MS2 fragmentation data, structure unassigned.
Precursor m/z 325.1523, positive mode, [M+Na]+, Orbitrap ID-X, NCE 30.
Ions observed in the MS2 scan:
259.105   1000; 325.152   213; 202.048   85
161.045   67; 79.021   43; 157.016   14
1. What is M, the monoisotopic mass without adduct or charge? 302.1630
2. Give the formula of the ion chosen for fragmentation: C17H22N2NaO3+
3. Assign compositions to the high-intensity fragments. 259.105 C12H16N2NaO3+, 202.048 C9H9NNaO3+, 161.045 C7H8NNaO2+
4. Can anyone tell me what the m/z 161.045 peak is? C7H8NNaO2+
5. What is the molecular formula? C17H22N2O3
6. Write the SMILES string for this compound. COc1cn(CC(=O)NCC2CC3C=CC2C3)c(C)cc1=O
